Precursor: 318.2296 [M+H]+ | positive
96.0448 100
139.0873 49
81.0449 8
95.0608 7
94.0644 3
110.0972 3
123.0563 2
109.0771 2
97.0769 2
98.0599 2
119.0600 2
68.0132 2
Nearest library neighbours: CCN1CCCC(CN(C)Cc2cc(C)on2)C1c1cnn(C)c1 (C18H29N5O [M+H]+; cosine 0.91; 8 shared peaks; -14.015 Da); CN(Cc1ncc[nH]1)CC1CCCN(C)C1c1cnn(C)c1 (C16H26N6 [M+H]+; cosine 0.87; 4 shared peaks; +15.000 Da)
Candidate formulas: C17H27N5O (+2.4 ppm), C15H32N3O2P (-2.8 ppm), C16H31NO5 (+6.6 ppm), C14H31N5OS (-8.2 ppm); 8 CHNOPSFCl formulas within 10 ppm
Formula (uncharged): C17H27N5O
Elemental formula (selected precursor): C17H28N5O+
Main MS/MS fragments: 139.0873 C7H11N2O+, 96.0448 C5H6NO+, 95.0608 C5H7N2+, 94.0644 C6H8N+, 81.0449 C4H5N2+
Structure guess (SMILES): Cc1cc(CN(C)CC2CCCN(C)C2c2ccnn2C)no1
Which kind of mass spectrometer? Bruker timsTOF Pro 2
CE: 60 eV
CCS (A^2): 172.9
